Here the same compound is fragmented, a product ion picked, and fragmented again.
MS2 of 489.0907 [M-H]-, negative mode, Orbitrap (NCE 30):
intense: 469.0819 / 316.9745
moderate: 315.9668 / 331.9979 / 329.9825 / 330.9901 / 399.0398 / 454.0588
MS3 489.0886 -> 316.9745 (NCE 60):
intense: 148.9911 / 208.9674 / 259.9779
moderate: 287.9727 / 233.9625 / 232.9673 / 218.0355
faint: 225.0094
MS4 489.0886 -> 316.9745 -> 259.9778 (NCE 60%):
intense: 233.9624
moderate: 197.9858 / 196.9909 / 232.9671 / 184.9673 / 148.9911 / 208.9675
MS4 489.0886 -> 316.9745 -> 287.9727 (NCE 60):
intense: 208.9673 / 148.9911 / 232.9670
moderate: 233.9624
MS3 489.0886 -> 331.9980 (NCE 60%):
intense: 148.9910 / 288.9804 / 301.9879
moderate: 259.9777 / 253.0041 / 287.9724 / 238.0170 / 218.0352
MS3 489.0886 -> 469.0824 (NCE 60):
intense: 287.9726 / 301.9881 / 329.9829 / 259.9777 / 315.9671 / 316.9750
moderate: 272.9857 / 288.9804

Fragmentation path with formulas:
C23H20Cl2FN4O3- -(C9H15FNO)-> C14H5Cl2N3O2- -(CHO)-> C13H4Cl2N3O-
C23H20Cl2FN4O3- -(C8H12FNO)-> C15H8Cl2N3O2-
C23H20Cl2FN4O3- -(FH)-> C23H19Cl2N4O3-
Question: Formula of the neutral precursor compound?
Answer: C23H21Cl2FN4O3
Question: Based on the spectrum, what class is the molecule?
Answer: Benzodiazines
Question: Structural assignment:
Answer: C=CC(=O)N1CCC(Oc2cc3c(Nc4ccc(Cl)c(Cl)c4F)ncnc3cc2OC)CC1
Question: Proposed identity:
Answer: Poziotinib
